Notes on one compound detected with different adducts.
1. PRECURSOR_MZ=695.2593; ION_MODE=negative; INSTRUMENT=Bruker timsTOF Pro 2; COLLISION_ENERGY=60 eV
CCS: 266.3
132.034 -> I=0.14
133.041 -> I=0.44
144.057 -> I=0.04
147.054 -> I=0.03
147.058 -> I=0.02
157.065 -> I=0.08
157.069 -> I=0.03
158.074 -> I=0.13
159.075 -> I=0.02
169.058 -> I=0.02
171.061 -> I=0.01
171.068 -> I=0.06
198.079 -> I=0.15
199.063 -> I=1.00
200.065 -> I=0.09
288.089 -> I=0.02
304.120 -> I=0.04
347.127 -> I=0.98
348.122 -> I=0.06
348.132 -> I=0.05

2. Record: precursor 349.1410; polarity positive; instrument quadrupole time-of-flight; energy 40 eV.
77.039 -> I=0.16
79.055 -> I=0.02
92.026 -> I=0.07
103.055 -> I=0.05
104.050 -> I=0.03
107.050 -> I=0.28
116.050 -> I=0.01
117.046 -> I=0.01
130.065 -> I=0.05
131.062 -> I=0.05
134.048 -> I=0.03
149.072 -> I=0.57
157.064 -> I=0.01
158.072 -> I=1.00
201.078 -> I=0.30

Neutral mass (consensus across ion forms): 348.1333 from 695.2593 as [2M-H]-; 348.1337 from 349.1410 as [M+H]+
Formula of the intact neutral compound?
C18H16N6O2
Annotate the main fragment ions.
from the [2M-H]- precursor, 347.127 C18H15N6O2-; 171.068 C9H7N4-; 158.074 C9H8N3-; 144.057 C8H6N3-; 133.041 C7H5N2O-
What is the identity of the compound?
3-(3-methoxyphenyl)-N-{[3-(4H-1,2,4-triazol-3-yl)phenyl]methyl}-1,2,4-oxadiazol-5-amine
SMILES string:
COc1cccc(-c2noc(NCc3cccc(-c4nnc[nH]4)c3)n2)c1
